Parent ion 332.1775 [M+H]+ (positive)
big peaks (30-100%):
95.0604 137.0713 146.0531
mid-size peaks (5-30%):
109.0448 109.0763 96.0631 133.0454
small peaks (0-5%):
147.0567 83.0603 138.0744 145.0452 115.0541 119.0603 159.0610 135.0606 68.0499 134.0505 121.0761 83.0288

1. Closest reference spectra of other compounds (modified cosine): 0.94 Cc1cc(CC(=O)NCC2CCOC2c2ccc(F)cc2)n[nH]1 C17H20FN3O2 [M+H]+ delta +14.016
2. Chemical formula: C18H22FN3O2
3. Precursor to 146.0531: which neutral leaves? C8H16N3O2
4. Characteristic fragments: 109.0448 = fluorobenzyl
5. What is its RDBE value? 9
6. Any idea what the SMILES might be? Cn1nccc1CCC(=O)NCC1CCOC1c1ccc(F)cc1
7. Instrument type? Bruker timsTOF Pro 2
8. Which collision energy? 60 eV
9. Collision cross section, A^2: 173.1
